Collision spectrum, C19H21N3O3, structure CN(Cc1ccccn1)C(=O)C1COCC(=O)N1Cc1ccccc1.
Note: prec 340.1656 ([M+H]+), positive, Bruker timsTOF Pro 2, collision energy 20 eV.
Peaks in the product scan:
strong (>30%): 340.166 91.055 123.092
medium (5-30%): 190.087
weak (<5%): 248.103
CCS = 176.4
